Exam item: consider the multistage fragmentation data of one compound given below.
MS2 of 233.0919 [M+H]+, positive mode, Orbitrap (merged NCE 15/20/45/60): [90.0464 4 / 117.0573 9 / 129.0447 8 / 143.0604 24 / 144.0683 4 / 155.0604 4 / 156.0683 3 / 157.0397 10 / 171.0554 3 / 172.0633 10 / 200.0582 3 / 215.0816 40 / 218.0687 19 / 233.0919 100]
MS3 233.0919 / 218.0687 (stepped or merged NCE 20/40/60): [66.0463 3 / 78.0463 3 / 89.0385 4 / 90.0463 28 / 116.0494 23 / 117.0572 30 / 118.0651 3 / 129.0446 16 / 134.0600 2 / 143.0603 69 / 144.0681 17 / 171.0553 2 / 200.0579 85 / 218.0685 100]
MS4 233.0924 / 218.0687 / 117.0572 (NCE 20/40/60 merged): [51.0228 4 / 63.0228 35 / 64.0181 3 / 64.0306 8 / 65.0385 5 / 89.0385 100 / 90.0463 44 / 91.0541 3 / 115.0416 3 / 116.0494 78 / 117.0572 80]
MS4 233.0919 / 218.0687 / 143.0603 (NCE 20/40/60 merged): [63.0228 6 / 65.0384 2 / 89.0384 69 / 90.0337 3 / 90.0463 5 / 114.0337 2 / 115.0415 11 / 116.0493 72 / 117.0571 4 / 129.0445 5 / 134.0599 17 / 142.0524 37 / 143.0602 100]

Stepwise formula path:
C12H13N2O3+, minus CH3 gives C11H10N2O3+, minus C2H3O3 gives C9H7N2+
{"formula": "C12H12N2O3", "smiles": "COc1ccc(C)cc1-n1ccc(C(=O)O)n1"}
